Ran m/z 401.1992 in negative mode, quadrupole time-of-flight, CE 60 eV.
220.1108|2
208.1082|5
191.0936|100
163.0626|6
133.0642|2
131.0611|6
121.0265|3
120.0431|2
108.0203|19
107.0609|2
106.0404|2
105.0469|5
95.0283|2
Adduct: [M-H]-
Formula: C21H27FN4O3
Precursor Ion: C21H26FN4O3-
Smiles: COCC(=O)Nc1c[nH]nc1C1CCCN(C(=O)C(C)(C)c2ccc(F)cc2)C1
